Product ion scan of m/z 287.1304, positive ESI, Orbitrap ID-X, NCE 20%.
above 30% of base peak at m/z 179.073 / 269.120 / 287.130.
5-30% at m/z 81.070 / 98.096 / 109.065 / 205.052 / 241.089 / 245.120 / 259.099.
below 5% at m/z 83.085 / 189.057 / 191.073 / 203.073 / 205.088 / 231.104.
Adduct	[M+H]+
Neutral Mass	286.1230
Formula	C15H15FN4O
Fragments	269.120 C15H14FN4+, 259.099 C13H12FN4O+, 205.052 C9H6FN4O+, 179.073 C8H8FN4+, 98.096 C6H12N+
Neutral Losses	H2O (water) to 269.120, C2H4 (ethylene) to 259.099
Smiles	O=C(Nc1ccn(-c2ncccc2F)n1)C1CC12CCC2
